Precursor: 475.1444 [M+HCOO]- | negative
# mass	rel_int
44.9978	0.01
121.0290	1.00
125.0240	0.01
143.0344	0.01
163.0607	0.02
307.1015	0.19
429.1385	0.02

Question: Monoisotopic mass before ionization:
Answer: 430.1475
Question: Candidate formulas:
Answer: C19H26O11 (-3.1 ppm), C21H28F2O3S2 (+3.3 ppm), C13H24F2N6O6S (+3.7 ppm); 108 CHNOPSFCl formulas within 5 ppm
Question: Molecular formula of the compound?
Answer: C19H26O11
Question: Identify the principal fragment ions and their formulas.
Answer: 307.1015 C12H19O9-, 121.0290 C7H5O2-
Question: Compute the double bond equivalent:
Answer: 7
Question: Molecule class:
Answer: Organooxygen compounds / Carbohydrates and carbohydrate conjugates
Question: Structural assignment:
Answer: O=C(OCC1OC(OC2COC(CO)C(O)C2O)C(O)C(O)C1O)c1ccccc1
Question: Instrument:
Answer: Orbitrap ID-X
Question: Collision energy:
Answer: NCE 20%
